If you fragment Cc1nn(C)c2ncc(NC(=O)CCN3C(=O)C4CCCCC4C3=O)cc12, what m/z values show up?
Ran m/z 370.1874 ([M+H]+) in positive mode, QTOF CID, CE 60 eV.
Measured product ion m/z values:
{"mz_values": [81.070,95.050,95.086,108.081,110.097,146.072,154.087,162.091,163.098,166.087,199.098,217.109], "intensity_values": [1000,494,344,425,282,289,712,286,672,396,264,578], "assignment": ["C6H9+","C6H7O+","C7H11+","C7H10N+","C7H12N+","C8H8N3+","C8H12NO2+","","C8H11N4+","C9H12NO2+","C11H11N4+","C11H13N4O+"]}
